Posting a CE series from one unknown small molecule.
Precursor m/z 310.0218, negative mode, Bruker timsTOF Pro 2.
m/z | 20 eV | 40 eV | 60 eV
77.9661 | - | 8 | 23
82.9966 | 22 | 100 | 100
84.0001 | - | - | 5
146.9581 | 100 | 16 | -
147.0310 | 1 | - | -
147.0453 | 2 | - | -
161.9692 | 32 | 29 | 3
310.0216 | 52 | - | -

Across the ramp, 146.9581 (C4H3O2S2-) is the base peak at the low end and 82.9966 (C4H3S-) at the high end.
Q: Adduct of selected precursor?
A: [M-H]-
Q: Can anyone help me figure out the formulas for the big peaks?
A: 161.9692 C4H4NO2S2-, 146.9581 C4H3O2S2-, 82.9966 C4H3S-, 77.9661 NO2S-
Q: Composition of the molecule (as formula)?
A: C13H13NO4S2
Q: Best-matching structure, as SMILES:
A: O=C(O)C(Cc1ccccc1)NS(=O)(=O)c1cccs1
Q: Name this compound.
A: 3-phenyl-2-(thiophene-2-sulfonamido)propanoic acid
